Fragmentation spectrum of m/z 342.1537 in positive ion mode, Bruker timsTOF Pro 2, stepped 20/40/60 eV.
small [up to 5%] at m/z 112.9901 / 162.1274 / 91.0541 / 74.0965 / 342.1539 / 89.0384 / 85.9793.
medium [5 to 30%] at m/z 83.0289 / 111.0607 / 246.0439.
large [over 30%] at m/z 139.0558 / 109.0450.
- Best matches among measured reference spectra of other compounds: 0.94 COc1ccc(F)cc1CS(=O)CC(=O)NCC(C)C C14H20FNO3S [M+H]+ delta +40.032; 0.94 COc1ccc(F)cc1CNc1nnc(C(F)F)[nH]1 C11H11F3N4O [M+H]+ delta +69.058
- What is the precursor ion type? [M+H]+
- Formula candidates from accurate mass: C17H24FNO3S (+1.0 ppm), C13H23N7S2 (+2.3 ppm), C15H21F2N5S (-6.3 ppm), C14H26Cl2FN3O (+8.0 ppm); 44 CHNOPSFCl formulas within 10 ppm
- Determine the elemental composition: C17H24FNO3S
- Determine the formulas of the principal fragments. 139.0558 C8H8FO+, 109.0450 C7H6F+, 83.0289 C5H4F+
- Structural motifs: amide, methoxy, benzene ring, aryl fluoride
- Write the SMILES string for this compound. COc1ccc(F)cc1CS(=O)CC(=O)NC1CCC(C)CC1
- Name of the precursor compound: 2-[(5-fluoro-2-methoxyphenyl)methanesulfinyl]-N-(4-methylcyclohexyl)acetamide
